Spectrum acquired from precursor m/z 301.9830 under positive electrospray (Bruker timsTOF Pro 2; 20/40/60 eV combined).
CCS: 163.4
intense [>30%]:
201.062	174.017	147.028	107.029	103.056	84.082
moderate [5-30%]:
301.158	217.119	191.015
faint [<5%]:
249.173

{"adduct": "[M+H-NH3]+", "formula": "C11H12BrFN2O3", "smiles": "c1c(F)cc(C(=O)NC(CO)C(N)=O)c(C)c1Br"}
